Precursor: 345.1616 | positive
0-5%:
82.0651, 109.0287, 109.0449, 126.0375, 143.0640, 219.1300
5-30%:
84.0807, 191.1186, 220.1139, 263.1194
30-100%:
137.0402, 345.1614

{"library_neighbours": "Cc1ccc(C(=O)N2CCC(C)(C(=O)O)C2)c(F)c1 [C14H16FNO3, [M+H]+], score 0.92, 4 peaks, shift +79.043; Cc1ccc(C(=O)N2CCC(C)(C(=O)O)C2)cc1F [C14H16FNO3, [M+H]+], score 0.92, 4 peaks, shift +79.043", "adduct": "[M+H]+", "candidate_formulas": "C20H25O3P (+0.6 ppm), C16H22F2N2O4 (-1.3 ppm), C19H21FN2O3 (+2.0 ppm), C17H26FO4P (-2.8 ppm); 64 CHNOPSFCl formulas within 10 ppm", "formula": "C19H21FN2O3", "smiles": "Cc1ccc(C(=O)NC2CCN(C(=O)c3ccc(F)c(C)c3)CC2)o1", "name": "N-[1-(4-fluoro-3-methylbenzoyl)piperidin-4-yl]-5-methylfuran-2-carboxamide", "instrument": "Bruker timsTOF Pro 2", "collision_energy": "20 eV", "ccs": "185.3"}
